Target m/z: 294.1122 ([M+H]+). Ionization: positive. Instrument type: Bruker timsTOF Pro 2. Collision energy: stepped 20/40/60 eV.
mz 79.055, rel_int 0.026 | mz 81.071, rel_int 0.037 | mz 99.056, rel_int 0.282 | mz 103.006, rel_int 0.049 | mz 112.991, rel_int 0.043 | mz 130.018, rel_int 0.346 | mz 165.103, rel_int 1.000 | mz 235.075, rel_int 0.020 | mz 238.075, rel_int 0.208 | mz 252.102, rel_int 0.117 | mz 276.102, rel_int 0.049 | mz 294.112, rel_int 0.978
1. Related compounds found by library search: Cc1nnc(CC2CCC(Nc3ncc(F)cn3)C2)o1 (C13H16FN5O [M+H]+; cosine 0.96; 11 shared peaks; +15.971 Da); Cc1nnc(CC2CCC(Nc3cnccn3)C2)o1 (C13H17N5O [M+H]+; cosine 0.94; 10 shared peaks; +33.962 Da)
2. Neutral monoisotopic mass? 293.1043
3. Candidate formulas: C13H16ClN5O (+2.0 ppm), C13H18F3NOS (-4.1 ppm), C12H21Cl2N3O (-4.2 ppm), C14H19N3S2 (+9.8 ppm); 35 CHNOPSFCl formulas within 10 ppm
4. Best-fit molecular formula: C13H16ClN5O
5. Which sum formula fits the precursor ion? C13H17ClN5O+
6. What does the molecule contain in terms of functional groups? pyrimidine; aryl chloride
7. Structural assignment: Cc1nnc(CC2CCC(Nc3ncc(Cl)cn3)C2)o1
8. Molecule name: 5-chloro-N-[(1S,3R)-3-[(5-methyl-1,3,4-oxadiazol-2-yl)methyl]cyclopentyl]pyrimidin-2-amine
